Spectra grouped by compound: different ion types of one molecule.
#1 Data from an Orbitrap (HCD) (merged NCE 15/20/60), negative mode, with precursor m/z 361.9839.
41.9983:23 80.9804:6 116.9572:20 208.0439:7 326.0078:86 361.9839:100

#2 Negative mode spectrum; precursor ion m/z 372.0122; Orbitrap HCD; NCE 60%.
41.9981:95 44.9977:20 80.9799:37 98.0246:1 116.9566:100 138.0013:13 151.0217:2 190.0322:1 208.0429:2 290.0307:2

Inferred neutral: 327.0145 from 361.9839 as [M+Cl]-; 327.0140 from 372.0122 as [M+HCOO]-
{"formula": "C14H14ClNO2S2", "fragments": "from the [M+Cl]- precursor, 326.0078 C14H13ClNO2S2-, 208.0439 C10H10NO2S-, 116.9572 C4H2ClS-, 80.9804 C4HS-, 41.9983 CNO-", "smiles": "O=C(NCC1(O)CCCc2sccc21)c1ccc(Cl)s1"}
